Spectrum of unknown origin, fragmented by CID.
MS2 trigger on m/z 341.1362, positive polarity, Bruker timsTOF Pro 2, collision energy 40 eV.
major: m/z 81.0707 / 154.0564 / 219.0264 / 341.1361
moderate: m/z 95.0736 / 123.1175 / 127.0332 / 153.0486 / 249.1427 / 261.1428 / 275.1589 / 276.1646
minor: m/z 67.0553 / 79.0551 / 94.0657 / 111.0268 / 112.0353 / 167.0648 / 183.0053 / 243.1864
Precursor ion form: [M+H]+. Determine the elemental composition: C16H24N2O2S2. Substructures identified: aniline nitrogen; thiazole. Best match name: 3-{2-[({bicyclo[2.2.2]octan-2-yl}methyl)amino]-1,3-thiazol-4-yl}-1lambda6-thiolane-1,1-dione. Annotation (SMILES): O=S1(=O)CCC(c2csc(NCC3CC4CCC3CC4)n2)C1.
